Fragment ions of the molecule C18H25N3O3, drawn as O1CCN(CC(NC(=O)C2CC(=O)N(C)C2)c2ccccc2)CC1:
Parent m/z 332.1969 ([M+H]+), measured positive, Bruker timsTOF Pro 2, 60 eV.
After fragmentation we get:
77.039 : 30 = C6H5+
79.055 : 11 = C6H7+
91.055 : 56 = C7H7+
98.061 : 24 = C5H8NO+
103.055 : 72 = C8H7+
105.070 : 37 = C8H9+
115.055 : 17 = C9H7+
117.058 : 15 = C8H7N+
117.070 : 15 = C9H9+
118.065 : 13 = C8H8N+
120.081 : 100 = C8H10N+
128.063 : 14 = C10H8+
129.070 : 16 = C10H9+
130.066 : 24 = C9H8N+
144.081 : 13 = C10H10N+
190.124 : 14 = C12H16NO+
CCS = 179.8
